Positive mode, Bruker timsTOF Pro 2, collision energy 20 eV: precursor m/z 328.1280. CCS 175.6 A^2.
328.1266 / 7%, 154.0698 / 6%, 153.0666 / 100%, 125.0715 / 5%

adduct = [M+H]+
formula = C15H16F3N3O2
fragments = 153.0666 C7H9N2O2+, 125.0715 C6H9N2O+
smiles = Cc1noc(CCCC(=O)Nc2ccc(C)c(C(F)(F)F)c2)n1
